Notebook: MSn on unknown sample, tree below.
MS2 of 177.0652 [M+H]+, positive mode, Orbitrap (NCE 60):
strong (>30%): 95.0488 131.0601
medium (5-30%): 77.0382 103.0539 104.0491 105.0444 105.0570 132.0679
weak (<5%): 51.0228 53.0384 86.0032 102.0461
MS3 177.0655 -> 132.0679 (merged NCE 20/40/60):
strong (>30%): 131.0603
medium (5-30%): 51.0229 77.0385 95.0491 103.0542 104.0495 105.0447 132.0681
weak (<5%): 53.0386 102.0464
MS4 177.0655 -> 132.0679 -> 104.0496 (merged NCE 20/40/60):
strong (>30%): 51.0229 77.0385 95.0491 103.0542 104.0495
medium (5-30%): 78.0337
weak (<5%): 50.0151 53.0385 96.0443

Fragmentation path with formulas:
C9H9N2O2+ -(CHO2)-> C8H8N2+ -(CH2N)-> C7H6N+
Question: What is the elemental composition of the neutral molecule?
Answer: C9H8N2O2
Question: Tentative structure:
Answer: O=C(O)Cc1ccc2cn[nH]c2c1
Question: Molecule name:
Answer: 2-(1H-indazol-6-yl)acetic acid
